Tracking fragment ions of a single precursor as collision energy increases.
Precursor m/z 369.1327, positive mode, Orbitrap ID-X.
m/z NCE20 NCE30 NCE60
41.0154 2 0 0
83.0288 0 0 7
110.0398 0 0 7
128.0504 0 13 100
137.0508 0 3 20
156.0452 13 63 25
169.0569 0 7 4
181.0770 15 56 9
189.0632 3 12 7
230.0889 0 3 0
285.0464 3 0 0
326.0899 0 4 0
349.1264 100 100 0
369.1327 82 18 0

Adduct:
[M+H]+
Formula:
C17H16F4N4O
Annotation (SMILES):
Cc1cnc(C(=O)N2CCN(c3ccc(C(F)(F)F)cn3)CC2)c(F)c1
